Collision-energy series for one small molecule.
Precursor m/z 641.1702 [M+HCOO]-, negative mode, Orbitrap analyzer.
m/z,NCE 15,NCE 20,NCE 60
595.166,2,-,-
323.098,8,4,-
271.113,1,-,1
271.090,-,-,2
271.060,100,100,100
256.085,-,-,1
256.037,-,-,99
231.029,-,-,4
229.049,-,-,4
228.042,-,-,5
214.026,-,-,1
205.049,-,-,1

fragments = 271.060 C15H11O5-, 256.037 C14H8O5-
formula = C27H32O15
name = Isorubrofusarin-6-O-|A-gentiobioside
smiles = COc1cc(OC2OC(COC3OC(CO)C(O)C(O)C3O)C(O)C(O)C2O)c2c(c1)cc(O)c1c(=O)cc(C)oc12
main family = Fabaceae
